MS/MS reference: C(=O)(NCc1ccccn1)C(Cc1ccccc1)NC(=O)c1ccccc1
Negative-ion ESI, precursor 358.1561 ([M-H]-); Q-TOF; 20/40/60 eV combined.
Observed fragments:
ABUNDANT, > 30 % at m/z 237.103 [C15H13N2O-] 358.157 [C22H20N3O2-] 120.045 [C7H6NO-].
LESS ABUNDANT, 5–30 % at m/z 133.040 [C7H5N2O-].
LOW ABUNDANCE, ≤ 5 % at m/z 267.101 [C15H13N3O2-] 103.055 [C8H7-].
CCS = 190.1
